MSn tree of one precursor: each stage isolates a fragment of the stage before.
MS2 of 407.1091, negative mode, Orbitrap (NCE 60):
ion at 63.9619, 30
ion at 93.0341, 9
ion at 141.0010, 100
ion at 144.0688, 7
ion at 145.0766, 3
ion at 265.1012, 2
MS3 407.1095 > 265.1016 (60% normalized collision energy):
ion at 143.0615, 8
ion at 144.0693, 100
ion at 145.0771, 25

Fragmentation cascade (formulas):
C19H23N2O4S2- -(C6H6O2S)-> C13H17N2O2S-
{"adduct": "[M-H]-", "formula": "C19H24N2O4S2", "smiles": "CC(C)CS(=O)(=O)Nc1ccc2c(c1)CCCN2S(=O)(=O)c1ccccc1"}
